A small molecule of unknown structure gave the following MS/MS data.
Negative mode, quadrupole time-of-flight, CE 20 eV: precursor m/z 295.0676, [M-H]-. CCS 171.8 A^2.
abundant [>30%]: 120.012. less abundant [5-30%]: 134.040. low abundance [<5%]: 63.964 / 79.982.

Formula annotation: C12H13FN4O2S
Compound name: N-{[1-(4-fluorophenyl)-1H-1,2,3-triazol-4-yl]methyl}cyclopropanesulfonamide
Molecular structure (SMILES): O=S(=O)(NCc1cn(-c2ccc(F)cc2)nn1)C1CC1
